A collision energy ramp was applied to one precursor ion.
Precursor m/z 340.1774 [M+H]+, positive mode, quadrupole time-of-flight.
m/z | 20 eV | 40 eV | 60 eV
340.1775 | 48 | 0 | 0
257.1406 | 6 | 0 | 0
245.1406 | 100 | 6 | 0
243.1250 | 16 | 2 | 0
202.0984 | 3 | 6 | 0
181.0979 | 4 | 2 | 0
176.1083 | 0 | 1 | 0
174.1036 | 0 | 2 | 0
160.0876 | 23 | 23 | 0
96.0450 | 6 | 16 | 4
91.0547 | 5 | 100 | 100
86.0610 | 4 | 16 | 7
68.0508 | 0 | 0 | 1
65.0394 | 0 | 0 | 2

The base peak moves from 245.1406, C13H17N4O+, at the lowest energy to 91.0547, C7H7+, at the highest.
FRAGMENTS	245.1406 C13H17N4O+, 243.1250 C13H15N4O+, 160.0876 C9H10N3+, 96.0450 C5H6NO+, 91.0547 C7H7+, 86.0610 C4H8NO+
FORMULA	C18H21N5O2
SMILES	Cc1oncc1CN1CCOCC1c1ncn(Cc2ccccc2)n1
